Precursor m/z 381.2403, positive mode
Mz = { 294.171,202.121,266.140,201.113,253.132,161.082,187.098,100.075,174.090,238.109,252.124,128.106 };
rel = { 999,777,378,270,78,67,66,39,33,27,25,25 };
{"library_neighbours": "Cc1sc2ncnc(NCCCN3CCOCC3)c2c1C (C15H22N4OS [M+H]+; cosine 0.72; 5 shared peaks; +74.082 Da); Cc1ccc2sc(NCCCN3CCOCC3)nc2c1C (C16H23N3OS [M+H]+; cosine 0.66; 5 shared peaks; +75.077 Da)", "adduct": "[M+H]+", "formula": "C21H28N6O", "smiles": "Cc1c(C)n(Cc2ccncc2)c2ncnc(NCCCN3CCOCC3)c12", "instrument": "Orbitrap ID-X", "collision_energy": "NCE 60"}
